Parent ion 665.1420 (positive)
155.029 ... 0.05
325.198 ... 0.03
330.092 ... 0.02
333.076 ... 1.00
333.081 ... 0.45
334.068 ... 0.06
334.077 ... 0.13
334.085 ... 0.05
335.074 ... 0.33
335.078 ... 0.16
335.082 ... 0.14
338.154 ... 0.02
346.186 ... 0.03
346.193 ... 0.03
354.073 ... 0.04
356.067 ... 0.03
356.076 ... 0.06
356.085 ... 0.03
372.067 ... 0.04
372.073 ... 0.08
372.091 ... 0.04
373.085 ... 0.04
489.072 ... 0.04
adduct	[2M+H]+
formula	C15H13ClN4O3
instrument	Bruker timsTOF Pro 2
collision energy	20 eV
ccs	243.6
